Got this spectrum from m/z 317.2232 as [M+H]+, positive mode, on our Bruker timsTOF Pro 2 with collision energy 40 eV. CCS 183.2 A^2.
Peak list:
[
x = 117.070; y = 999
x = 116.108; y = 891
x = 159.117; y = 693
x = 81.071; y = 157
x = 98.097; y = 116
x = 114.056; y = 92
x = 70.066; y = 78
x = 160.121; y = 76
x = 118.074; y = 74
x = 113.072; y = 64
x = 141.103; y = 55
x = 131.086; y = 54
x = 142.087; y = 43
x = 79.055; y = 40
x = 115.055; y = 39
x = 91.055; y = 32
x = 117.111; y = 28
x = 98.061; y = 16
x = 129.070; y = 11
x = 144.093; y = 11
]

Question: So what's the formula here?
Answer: C19H28N2O2
Question: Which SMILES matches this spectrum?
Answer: CC1(C)CCC(NC(=O)N2CCCC2CCO)c2ccccc21
Question: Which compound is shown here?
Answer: N-(4,4-dimethyl-1,2,3,4-tetrahydronaphthalen-1-yl)-2-(2-hydroxyethyl)pyrrolidine-1-carboxamide
